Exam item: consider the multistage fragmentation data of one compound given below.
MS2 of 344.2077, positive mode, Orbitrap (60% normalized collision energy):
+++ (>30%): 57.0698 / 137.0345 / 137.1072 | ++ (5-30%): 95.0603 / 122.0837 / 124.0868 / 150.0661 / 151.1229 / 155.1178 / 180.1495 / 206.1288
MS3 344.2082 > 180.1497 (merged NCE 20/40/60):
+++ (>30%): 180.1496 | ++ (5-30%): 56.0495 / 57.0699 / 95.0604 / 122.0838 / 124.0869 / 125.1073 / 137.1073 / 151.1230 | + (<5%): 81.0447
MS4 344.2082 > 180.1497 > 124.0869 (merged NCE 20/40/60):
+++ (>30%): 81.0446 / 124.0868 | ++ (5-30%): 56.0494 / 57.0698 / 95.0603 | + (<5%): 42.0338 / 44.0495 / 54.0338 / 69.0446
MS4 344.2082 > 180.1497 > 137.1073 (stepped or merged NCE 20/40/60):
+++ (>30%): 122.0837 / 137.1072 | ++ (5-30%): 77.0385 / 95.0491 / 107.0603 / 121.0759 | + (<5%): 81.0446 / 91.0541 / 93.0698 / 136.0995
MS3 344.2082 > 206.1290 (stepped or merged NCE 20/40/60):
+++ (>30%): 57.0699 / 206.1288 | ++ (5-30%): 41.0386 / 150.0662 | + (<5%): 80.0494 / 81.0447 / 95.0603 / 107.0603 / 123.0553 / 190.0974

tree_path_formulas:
C18H26N5O2+ -(C8H8N2O2)-> C10H18N3+ -(C4H8)-> C6H10N3+
C18H26N5O2+ -(C8H8N2O2)-> C10H18N3+ -(C2H5N)-> C8H13N2+
C18H26N5O2+ -(C7H10N2O)-> C11H16N3O+
ADDUCT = [M+H]+
FORMULA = C18H25N5O2
SMILES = CCOc1ncccc1NC(=O)N1CCn2nc(C(C)(C)C)cc2C1
